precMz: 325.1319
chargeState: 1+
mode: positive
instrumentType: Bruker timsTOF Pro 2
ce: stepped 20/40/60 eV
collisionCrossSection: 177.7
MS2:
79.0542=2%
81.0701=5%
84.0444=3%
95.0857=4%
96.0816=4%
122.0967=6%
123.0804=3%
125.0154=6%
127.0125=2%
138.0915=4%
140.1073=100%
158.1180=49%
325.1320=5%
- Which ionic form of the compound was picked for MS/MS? [M+H]+
- Chemical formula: C16H21ClN2O3
- Write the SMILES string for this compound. O=C(O)CCC1CCCCN1C(=O)NCc1cccc(Cl)c1
